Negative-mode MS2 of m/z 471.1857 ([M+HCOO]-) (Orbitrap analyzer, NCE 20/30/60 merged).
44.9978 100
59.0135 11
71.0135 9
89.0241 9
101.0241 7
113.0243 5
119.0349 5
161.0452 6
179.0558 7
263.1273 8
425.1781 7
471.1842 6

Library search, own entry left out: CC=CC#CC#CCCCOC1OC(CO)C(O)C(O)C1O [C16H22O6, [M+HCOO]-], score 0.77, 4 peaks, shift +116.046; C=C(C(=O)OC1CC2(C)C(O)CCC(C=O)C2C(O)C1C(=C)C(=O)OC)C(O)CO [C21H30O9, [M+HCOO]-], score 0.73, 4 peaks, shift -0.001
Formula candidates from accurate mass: C14H27FN6O8 (+0.1 ppm), C15H31N4O8P (-1.1 ppm), C21H30O9 (-3.5 ppm); 74 CHNOPSFCl formulas within 5 ppm
From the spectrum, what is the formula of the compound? C21H30O9
Seeing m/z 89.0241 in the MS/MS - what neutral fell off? C19H26O8
What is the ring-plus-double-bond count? 7
Substructures: lactone; alcohol; glycoside
Candidate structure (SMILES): C=C1C(=O)OC2C1CCC(C)(O)C1CC(OC3OC(CO)C(O)C(O)C3O)C(=C)C21
